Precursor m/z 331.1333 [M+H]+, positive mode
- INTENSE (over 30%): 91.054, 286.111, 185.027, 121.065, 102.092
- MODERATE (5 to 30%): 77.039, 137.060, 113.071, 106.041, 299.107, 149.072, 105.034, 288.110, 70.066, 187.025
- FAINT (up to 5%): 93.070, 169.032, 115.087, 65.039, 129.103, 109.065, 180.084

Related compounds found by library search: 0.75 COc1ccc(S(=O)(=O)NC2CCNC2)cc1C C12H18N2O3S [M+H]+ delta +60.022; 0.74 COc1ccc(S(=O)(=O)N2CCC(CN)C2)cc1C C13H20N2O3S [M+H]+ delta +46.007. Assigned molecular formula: C14H22N2O5S. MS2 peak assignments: 286.111 C13H20NO4S+; 185.027 C8H9O3S+; 121.065 C8H9O+; 113.071 C5H9N2O+; 106.041 C7H6O+; 102.092 C5H12NO+; 91.054 C7H7+; 77.039 C6H5+. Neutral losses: CH3NO (formamide (or NH3 + CO)) to 286.111. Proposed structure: O(C)c1ccc(S(=O)(=O)N(CCOC)C(C)C(N)=O)cc1C. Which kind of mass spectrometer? Bruker timsTOF Pro 2. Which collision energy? stepped 20/40/60 eV. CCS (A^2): 174.6.
